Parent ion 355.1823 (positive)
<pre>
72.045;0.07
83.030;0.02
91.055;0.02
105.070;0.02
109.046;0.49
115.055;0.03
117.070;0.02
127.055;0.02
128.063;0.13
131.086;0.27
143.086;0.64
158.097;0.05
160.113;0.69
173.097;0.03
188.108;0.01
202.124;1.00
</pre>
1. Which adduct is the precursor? [M+H]+
2. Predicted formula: C21H23FN2O2
3. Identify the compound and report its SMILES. CC(=O)N1CCC(C(=O)NCc2ccc(F)cc2)(c2ccccc2)CC1
4. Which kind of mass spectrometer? Bruker timsTOF Pro 2
5. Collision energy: 40 eV
6. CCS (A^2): 182.8
